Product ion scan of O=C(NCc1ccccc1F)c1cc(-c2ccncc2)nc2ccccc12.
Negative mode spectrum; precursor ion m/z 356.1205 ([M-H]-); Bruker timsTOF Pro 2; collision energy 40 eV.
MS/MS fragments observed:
strong (>30%): 205.0773 [C14H9N2-]
medium (5-30%): 204.0694 [C14H8N2-]
CCS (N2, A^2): 190.2
